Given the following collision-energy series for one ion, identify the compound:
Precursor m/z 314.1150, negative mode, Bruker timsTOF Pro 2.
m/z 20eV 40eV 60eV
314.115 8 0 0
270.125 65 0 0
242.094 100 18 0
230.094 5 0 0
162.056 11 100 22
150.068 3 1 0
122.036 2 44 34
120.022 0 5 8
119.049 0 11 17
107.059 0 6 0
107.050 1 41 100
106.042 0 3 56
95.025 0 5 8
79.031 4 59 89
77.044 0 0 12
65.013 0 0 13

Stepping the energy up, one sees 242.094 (C13H12N3O2-) lose its lead to 107.050 (C7H7O-).
ADDUCT	[M-H]-
FRAGMENTS	270.125 C15H16N3O2-, 242.094 C13H12N3O2-, 162.056 C9H8NO2-, 122.036 C5H4N3O-, 119.049 C8H7O-, 107.050 C7H7O-, 106.042 C5H4N3-, 79.031 C4H3N2-
FORMULA	C16H17N3O4
SMILES	CCOc1cccc(CCNC(=O)c2cnc(C(=O)O)cn2)c1
NAME	5-{[2-(3-ethoxyphenyl)ethyl]carbamoyl}pyrazine-2-carboxylic acid
